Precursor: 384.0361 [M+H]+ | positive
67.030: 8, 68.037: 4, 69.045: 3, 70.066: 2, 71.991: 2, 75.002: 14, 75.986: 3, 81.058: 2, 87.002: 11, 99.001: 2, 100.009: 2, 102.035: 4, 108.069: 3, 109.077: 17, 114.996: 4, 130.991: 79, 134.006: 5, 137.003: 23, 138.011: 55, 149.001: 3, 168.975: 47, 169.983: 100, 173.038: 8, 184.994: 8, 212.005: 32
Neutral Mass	383.0277
Candidate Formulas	C14H14ClN5O2S2 (+2.8 ppm), C14H14ClF3NO4P (-3.4 ppm), C14H8ClF6N3O (+7.3 ppm), C15H17Cl2F2NO2S (-9.6 ppm); 181 CHNOPSFCl formulas within 10 ppm
Formula	C14H14ClN5O2S2
Rdbe	10
Smiles	CC(C)n1cnc(S(=O)(=O)Nc2nc(-c3ccccc3Cl)ns2)c1
Instrument	Bruker timsTOF Pro 2
Collision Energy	60 eV
Ccs	191.5
